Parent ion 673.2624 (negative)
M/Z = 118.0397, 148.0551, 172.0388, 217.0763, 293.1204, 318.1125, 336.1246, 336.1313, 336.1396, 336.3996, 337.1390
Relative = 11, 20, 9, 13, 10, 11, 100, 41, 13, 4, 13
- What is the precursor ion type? [2M-H]-
- Exact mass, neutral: 337.1339
- Identify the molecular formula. C18H16FN5O
- Any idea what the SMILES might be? C(C)(NC(=O)Cc1c[nH]c2cc(F)ccc12)c1nnc2ccccn12
- MS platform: Bruker timsTOF Pro 2
- Which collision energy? 20/40/60 eV combined
